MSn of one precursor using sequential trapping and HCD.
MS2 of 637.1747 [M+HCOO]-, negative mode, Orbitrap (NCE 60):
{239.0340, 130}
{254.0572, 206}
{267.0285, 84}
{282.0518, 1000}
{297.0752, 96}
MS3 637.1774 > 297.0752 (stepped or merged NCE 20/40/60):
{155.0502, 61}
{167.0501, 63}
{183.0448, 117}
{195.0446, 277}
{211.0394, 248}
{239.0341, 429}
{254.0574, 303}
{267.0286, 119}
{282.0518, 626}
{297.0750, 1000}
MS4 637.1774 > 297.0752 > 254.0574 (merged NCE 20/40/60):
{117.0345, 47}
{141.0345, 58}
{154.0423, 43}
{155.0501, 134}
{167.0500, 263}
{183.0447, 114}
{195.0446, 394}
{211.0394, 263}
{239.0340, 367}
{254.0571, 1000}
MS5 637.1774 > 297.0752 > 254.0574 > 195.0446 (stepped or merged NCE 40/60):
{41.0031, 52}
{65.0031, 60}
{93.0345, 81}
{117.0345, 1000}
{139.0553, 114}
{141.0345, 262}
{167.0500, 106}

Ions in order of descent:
C29H33O16- -(C12H20O11)-> C17H13O5- -(C2H3O)-> C15H10O4-
1. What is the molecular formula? C28H32O14
2. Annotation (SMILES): COc1ccc(-c2coc3cc(OC4OC(COC5OCC(O)(CO)C5O)C(O)C(O)C4O)c(OC)cc3c2=O)cc1
3. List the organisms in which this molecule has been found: Glycosmis pentaphylla
